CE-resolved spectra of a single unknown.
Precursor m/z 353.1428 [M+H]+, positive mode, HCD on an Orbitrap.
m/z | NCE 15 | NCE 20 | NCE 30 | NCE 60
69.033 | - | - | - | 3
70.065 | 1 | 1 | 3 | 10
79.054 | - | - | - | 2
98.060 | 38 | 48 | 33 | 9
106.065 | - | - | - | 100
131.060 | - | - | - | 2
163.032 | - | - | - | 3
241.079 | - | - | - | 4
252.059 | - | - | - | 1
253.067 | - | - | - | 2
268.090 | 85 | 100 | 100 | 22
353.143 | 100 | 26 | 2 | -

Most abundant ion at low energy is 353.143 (C19H21N4OS+); at high energy it is 106.065 (C7H8N+).
Base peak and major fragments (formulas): 268.090 C15H14N3S+, 106.065 C7H8N+, 98.060 C5H8NO+. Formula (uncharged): C19H20N4OS. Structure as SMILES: c1(CN2CCCC2=O)ccc(Nc2ncnc3sc(CC)cc23)cc1.
